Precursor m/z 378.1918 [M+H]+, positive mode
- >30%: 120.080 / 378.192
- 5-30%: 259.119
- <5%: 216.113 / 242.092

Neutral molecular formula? C21H23N5O2. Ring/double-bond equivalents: 13. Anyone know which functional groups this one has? urea, benzene ring, pyridine, pyrazole. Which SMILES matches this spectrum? c1c(NC(=O)NCCc2ccncc2C)cccc1-c1n[nH]c2c1COCC2. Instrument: Orbitrap ID-X. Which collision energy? NCE 20%.
